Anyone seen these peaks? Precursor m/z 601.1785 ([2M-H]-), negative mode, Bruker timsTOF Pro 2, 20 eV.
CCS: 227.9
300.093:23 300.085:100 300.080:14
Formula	C14H14F3NO3
Rdbe	7
